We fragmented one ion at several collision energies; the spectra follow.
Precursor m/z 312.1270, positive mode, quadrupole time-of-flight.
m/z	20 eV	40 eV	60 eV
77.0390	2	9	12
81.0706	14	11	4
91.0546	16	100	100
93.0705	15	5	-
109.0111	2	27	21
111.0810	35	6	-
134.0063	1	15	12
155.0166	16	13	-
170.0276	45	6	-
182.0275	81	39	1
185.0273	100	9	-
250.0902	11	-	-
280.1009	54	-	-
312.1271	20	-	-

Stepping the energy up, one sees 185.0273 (C8H9O3S+) lose its lead to 91.0546 (C7H7+).
In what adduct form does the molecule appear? [M+H]+. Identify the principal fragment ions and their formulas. 280.1009 C14H18NO3S+; 250.0902 C13H16NO2S+; 185.0273 C8H9O3S+; 182.0275 C8H8NO2S+; 170.0276 C7H8NO2S+; 155.0166 C7H7O2S+; 134.0063 C7H4NS+; 111.0810 C7H11O+. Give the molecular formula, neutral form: C15H21NO4S. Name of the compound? 2-[2-(methoxymethyl)benzenesulfonyl]-7-oxa-2-azaspiro[3.5]nonane. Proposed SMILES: COCc1ccccc1S(=O)(=O)N1CC2(CCOCC2)C1.
